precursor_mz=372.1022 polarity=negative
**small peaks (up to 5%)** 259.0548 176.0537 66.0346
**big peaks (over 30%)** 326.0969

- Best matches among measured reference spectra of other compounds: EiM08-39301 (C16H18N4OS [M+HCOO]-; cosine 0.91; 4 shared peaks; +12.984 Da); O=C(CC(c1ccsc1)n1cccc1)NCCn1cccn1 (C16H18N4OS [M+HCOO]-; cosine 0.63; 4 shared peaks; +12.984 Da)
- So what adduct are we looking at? [M+HCOO]-
- Candidate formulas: C17H17N3O2S (-0.5 ppm), C14H18FN3O3S (-4.0 ppm), C19H18ClNO2 (+4.3 ppm); 29 CHNOPSFCl formulas within 5 ppm
- Molecular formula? C17H17N3O2S
- Fragment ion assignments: 326.0969 C17H16N3O2S-
- What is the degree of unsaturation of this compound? 11
- SMILES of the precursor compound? COc1ccc(NC(=O)CC(c2ccsc2)n2cccc2)cn1
- MS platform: Orbitrap ID-X
- CE: 20% (normalized)
